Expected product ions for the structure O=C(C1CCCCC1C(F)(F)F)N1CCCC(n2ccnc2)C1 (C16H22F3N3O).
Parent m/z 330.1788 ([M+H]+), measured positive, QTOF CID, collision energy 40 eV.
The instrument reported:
84.0808 100 <C5H10N+>; 111.0611 5; 131.0672 20 <C7H9F2+>; 151.0735 15 <C7H10F3+>; 242.1352 7 <C13H18F2NO+>; 262.1419 14 <C13H19F3NO+>
